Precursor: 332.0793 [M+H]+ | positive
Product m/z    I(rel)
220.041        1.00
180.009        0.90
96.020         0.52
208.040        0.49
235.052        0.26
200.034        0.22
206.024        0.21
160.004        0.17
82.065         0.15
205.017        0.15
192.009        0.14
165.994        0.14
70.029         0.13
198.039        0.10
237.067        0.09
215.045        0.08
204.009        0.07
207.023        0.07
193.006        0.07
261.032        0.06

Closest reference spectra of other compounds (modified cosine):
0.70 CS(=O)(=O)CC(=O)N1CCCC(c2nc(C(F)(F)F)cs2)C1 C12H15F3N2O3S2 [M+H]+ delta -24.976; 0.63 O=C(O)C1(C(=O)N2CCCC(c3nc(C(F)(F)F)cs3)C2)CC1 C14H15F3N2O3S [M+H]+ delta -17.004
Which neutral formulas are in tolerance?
C12H12F3N5OS (+1.7 ppm), C9H11ClFN9O2 (+3.6 ppm), C9H8F3N9O2 (-9.9 ppm); 73 CHNOPSFCl formulas within 10 ppm
Formula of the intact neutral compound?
C12H12F3N5OS
Peak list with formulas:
235.052 C9H10F3N2S+; 220.041 C9H9F3NS+; 208.040 C8H9F3NS+; 180.009 C6H5F3NS+; 96.020 C3H2N3O+
Write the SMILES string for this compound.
O=C(c1c[nH]nn1)N1CCCC(c2nc(C(F)(F)F)cs2)C1
Instrument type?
Bruker timsTOF Pro 2
CE:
40 eV
Collision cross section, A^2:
163.8
